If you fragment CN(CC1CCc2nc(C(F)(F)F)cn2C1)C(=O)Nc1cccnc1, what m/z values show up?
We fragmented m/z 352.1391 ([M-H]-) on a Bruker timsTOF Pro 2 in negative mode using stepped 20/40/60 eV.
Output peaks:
88.000 2
93.047 13
129.027 5
148.026 58
161.033 3
189.065 10
203.081 3
232.107 100
352.139 49
Ion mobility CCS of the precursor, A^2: 184.9
